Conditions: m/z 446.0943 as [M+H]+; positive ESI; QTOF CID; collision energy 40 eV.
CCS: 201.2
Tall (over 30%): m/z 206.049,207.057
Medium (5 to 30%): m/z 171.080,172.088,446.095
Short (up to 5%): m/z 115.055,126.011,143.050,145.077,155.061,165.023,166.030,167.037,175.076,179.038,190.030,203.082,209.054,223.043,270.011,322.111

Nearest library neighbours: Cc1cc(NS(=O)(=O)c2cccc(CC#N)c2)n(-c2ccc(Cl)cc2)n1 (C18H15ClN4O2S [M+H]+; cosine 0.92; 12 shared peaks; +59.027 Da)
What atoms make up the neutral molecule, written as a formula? C21H20ClN3O4S
Assigned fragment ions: 175.076 C11H11O2+, 172.088 C10H10N3+, 143.050 C10H7O+
Translate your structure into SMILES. c1(NS(=O)(=O)c2ccc(C3(C(=O)OC)CC3)cc2)cc(C)nn1-c1ccc(Cl)cc1
